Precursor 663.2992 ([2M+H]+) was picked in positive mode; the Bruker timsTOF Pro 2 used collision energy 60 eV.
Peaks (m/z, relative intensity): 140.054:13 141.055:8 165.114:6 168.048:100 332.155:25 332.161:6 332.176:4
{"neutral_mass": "331.1467", "precursor_ion": "C32H43N10O2S2+", "fragments": "332.155 C16H22N5OS+, 168.048 C8H10NOS+, 165.114 C8H13N4+, 140.054 C7H10NS+", "formula": "C16H21N5OS", "smiles": "CCCc1nc(C)c(C(=O)N2CCN(c3ncccn3)CC2)s1"}
